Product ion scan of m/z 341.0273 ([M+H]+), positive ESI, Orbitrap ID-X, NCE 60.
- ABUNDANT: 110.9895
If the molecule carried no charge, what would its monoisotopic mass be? 340.0204
Neutral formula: C15H14Cl2N2OS
Which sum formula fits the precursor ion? C15H15Cl2N2OS+
Peak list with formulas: 110.9895 C5H3OS+
Which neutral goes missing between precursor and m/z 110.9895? C10H12Cl2N2
Groups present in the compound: amide, aniline nitrogen, benzene ring, piperazine, thiophene, aryl chloride
Q: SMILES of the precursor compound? O=C(c1cccs1)N1CCN(c2ccc(Cl)c(Cl)c2)CC1
